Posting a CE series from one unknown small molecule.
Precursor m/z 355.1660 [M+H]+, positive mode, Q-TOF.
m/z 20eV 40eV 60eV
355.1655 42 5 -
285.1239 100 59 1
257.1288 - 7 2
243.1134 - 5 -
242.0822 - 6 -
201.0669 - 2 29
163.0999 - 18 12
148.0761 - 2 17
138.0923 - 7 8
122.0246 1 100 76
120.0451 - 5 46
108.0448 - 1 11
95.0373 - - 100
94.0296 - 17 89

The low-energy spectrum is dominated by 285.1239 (C16H17N2O3+), the high-energy spectrum by 95.0373 (C5H5NO+).
{"fragments": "285.1239 C16H17N2O3+, 201.0669 C11H9N2O2+, 163.0999 C10H13NO+, 148.0761 C9H10NO+, 122.0246 C6H4NO2+, 120.0451 C7H6NO+, 108.0448 C6H6NO+, 95.0373 C5H5NO+", "formula": "C20H22N2O4", "name": "2,2-dimethyl-4-[2-(oxolan-3-yloxy)pyridine-4-carbonyl]-3,4-dihydro-2H-1,4-benzoxazine", "smiles": "CC1(C)CN(C(=O)c2ccnc(OC3CCOC3)c2)c2ccccc2O1"}
